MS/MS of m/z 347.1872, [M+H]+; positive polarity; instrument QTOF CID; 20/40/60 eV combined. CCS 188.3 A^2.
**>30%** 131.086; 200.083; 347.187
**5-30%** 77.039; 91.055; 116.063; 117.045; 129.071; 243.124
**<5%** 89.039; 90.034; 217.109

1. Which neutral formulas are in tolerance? C21H22N4O (+1.6 ppm), C20H27ClN2O (-3.7 ppm), C18H26N4OS (-8.1 ppm); 45 CHNOPSFCl formulas within 10 ppm
2. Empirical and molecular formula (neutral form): C21H22N4O
3. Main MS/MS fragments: 200.083 C11H10N3O+; 131.086 C10H11+; 91.055 C7H7+
4. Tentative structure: CCc1nc(C(=O)N2Cc3ccccc3CC2C)nn1-c1ccccc1
